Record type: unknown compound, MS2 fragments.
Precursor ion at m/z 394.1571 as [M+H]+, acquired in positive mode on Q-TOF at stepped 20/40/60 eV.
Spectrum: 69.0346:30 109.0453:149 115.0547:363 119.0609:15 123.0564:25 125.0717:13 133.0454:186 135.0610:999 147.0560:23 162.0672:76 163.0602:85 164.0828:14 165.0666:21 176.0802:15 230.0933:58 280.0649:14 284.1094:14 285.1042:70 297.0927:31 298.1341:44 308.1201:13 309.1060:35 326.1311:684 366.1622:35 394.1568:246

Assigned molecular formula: C22H20FN3O3
Output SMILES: O=C(Nc1ccc(OCc2noc(C3CC3)n2)cc1)C1(c2ccc(F)cc2)CC1
